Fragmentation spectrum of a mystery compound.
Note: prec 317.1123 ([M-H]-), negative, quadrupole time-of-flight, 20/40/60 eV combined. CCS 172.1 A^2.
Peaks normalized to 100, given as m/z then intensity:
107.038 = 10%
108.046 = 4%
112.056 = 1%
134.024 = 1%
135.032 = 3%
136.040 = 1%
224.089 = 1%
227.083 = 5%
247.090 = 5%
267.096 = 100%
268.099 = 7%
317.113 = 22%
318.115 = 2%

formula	C14H17F3N2O3
smiles	Cc1cc(=O)[nH]cc1C(=O)N1CCC(CO)(C(F)(F)F)CC1
